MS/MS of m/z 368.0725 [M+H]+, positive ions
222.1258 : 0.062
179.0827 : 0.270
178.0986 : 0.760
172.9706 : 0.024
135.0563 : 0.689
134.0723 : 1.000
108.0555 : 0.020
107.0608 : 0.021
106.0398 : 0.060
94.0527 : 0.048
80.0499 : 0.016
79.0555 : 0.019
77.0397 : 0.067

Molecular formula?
C14H18BrN5O2
Which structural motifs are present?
amide; pyrazole; aryl bromide
Propose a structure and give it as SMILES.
CC1Cc2c(C(=O)NCCn3cc(Br)cn3)n[nH]c2C(C)O1
MS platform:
Bruker timsTOF Pro 2
Energy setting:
60 eV
Collision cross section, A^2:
181.7
